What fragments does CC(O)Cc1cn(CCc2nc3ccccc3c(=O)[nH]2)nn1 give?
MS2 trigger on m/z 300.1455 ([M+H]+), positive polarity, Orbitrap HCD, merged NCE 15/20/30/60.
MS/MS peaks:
ProductMz	Relative	annotation
54.0336	36
92.0490	58
120.0439	62
128.0816	36	C5H10N3O+
130.0647	107
155.0598	60	C10H7N2+
173.0708	1000	C10H9N2O+
300.1453	125	C15H18N5O2+
